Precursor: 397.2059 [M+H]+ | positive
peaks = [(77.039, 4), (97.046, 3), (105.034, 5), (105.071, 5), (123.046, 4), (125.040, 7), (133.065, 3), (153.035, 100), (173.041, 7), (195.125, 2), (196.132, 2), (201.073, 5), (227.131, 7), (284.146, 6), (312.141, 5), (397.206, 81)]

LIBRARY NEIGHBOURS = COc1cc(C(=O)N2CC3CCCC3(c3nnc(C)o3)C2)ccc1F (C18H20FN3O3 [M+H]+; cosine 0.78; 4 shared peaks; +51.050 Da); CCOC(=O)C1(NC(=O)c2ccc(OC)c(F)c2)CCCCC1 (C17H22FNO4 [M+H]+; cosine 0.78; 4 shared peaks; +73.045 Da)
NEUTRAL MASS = 396.1973
FORMULA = C19H26F2N4O3
PRECURSOR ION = C19H27F2N4O3+
SMILES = C1CC(c2nc(N(C)C)no2)CN(Cc2cccc(OCC)c2OC(F)F)C1
INSTRUMENT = Bruker timsTOF Pro 2
COLLISION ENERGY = stepped 20/40/60 eV
CCS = 195.9
